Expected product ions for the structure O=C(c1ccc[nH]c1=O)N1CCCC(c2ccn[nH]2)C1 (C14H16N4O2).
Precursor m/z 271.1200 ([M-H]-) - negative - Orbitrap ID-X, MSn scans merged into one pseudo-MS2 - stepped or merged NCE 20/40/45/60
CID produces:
{"data": [[41.9984, 88], [81.0457, 370], [93.0458, 86], [94.0298, 162], [119.0251, 73], [137.0357, 227], [150.1037, 999], [271.1191, 548]]}
